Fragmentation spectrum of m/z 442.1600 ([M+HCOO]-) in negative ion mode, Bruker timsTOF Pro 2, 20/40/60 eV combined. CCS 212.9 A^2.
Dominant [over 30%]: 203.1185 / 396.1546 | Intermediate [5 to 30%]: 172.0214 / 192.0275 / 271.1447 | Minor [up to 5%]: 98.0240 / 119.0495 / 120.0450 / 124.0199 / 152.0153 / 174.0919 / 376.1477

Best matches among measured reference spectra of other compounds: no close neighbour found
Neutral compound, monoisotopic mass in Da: 397.1613
Chemical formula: C19H22F3N3O3
Which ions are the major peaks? 396.1546 C19H21F3N3O3-; 271.1447 C16H19N2O2-; 203.1185 C12H15N2O-; 192.0275 C7H5F3NO2-; 172.0214 C7H4F2NO2-
What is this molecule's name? N-{1-[5-oxo-1-(2,2,2-trifluoroethyl)pyrrolidine-3-carbonyl]piperidin-4-yl}benzamide
Compound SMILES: O=C(NC1CCN(C(=O)C2CC(=O)N(CC(F)(F)F)C2)CC1)c1ccccc1
